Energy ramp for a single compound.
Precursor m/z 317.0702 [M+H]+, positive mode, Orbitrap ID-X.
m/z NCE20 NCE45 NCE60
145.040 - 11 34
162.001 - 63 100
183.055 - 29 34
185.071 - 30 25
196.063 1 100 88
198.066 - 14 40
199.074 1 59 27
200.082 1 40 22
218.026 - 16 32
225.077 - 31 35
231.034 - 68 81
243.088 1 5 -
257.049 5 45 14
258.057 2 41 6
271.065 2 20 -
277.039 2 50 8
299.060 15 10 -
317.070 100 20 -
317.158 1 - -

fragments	299.060 C14H11N4O2S+; 277.039 C11H9N4O3S+; 271.065 C13H11N4OS+; 257.049 C12H9N4OS+; 231.034 C10H7N4OS+; 225.077 C12H9N4O+
formula	C14H12N4O3S
smiles	C=CCn1c(=O)c2ccccc2n2c(SCC(=O)O)nnc12
